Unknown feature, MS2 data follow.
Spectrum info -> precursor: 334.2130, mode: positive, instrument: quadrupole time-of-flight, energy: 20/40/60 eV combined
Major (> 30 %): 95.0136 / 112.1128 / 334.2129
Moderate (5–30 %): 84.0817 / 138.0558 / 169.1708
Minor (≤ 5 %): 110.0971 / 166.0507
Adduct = [M+H]+
Neutral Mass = 333.2052
Precursor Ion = C18H28N3O3+
Fragments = 169.1708 C10H21N2+, 166.0507 C8H8NO3+, 138.0558 C7H8NO2+, 112.1128 C7H14N+, 110.0971 C7H12N+, 95.0136 C5H3O2+, 84.0817 C5H10N+
Diagnostic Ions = 84.0817 = tetrahydropyridinium (piperidine type)
Formula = C18H27N3O3
Rdbe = 7
Groups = amide, tertiary amine, piperidine, furan
Smiles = CCN1CCC(N(C(=O)C(C)NC(=O)c2ccoc2)C2CC2)CC1
